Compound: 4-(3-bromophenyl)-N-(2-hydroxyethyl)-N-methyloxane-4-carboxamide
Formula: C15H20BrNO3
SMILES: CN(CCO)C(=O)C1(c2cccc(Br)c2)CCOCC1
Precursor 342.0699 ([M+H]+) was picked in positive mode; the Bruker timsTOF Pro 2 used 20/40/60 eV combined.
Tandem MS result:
[
342.070 0.373
311.028 0.073
239.007 1.000
220.997 0.068
208.997 0.114
194.981 0.102
182.981 0.120
180.966 0.098
168.966 0.378
142.079 0.212
141.071 0.066
130.078 0.446
129.071 0.279
116.063 0.134
115.055 0.118
104.063 0.083
]
Ion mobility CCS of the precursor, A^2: 166.6
